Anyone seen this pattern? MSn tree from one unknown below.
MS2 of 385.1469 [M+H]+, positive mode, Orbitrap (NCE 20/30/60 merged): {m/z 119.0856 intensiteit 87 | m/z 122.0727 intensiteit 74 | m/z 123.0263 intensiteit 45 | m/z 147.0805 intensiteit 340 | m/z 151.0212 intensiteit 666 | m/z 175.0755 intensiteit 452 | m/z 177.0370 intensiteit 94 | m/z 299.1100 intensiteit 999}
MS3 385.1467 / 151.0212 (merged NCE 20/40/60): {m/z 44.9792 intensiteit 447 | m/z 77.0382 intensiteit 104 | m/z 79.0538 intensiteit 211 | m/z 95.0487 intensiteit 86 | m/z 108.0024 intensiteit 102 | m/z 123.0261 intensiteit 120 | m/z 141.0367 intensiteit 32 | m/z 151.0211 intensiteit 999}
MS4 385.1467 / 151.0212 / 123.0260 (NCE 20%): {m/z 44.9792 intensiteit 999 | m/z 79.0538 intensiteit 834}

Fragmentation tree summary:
C22H25O4S+, minus C14H18O3 gives C8H7OS+, minus CO gives C7H7S+
- Formula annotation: C22H24O4S
- What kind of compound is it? Chalcones and dihydrochalcones
- SMILES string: C(=O)(O)C(C)(C)Oc1c(C)cc(C=CC(=O)c2ccc(SC)cc2)cc1C
- Name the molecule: Elafibranor
